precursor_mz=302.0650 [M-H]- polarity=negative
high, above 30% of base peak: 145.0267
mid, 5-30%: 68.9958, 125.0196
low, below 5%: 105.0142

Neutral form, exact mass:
303.0718
Formulas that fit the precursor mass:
C13H12F3NO4 (+1.4 ppm), C19H13NOS (+1.6 ppm), C11H17F4NS2 (-5.2 ppm); 51 CHNOPSFCl formulas within 10 ppm
What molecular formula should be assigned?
C13H12F3NO4
What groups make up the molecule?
carboxylic acid; amide; benzene ring; morpholine; trifluoromethyl
Write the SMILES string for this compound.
O=C(O)C1CN(C(=O)c2ccccc2C(F)(F)F)CCO1
Compound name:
4-[2-(trifluoromethyl)benzoyl]morpholine-2-carboxylic acid
MS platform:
Bruker timsTOF Pro 2
Collision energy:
60 eV
Collision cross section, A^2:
159.9
